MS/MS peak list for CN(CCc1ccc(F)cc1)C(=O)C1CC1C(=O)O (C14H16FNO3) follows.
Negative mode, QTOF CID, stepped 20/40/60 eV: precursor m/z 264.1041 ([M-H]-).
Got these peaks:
98.0604 701 C5H8NO-
109.0451 135 C7H6F-
111.0079 32 C5H3O3-
142.0507 709 C6H8NO3-
178.0673 34 C10H9FNO-
264.1045 999 C14H15FNO3-
